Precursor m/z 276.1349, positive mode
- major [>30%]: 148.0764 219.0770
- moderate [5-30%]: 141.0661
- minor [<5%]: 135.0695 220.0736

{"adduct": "[M+H]+", "neutral_mass": "275.1270", "formula": "C14H17N3O3", "precursor_ion": "C14H18N3O3+", "fragments": "220.0736 C10H10N3O3+; 219.0770 C11H11N2O3+; 148.0764 C9H10NO+; 141.0661 C6H9N2O2+; 135.0695 C8H9NO+", "smiles": "C=CCNC(=O)NC(=O)CN1CCOc2ccccc21", "instrument": "Bruker timsTOF Pro 2", "collision_energy": "20 eV", "ccs": "163.3"}
